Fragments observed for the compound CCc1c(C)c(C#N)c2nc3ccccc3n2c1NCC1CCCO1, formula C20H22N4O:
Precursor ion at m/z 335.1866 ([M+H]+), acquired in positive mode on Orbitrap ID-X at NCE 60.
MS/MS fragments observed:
(41.0385,10)
(43.0177,100)
(55.0540,14)
(57.0332,4)
(57.0697,26)
(67.0539,52)
(85.0645,23)
(105.0696,11)
(195.0793,5)
(208.0874,6)
(209.0950,5)
(222.0906,13)
(223.0984,11)
(224.1187,17)
(235.0985,44)
(236.1066,6)
(249.1140,43)
(250.1220,7)
(251.1298,31)
(335.1882,9)
